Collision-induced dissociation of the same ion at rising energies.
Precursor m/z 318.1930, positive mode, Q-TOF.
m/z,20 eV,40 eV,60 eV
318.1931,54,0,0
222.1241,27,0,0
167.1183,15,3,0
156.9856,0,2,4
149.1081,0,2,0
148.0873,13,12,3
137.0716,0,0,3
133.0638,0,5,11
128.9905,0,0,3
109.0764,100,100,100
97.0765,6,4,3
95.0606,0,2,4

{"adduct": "[M+H]+", "formula": "C16H23N5O2", "smiles": "Cc1c(CNC(=O)C2CCCOC2c2ccnn2C)cnn1C"}
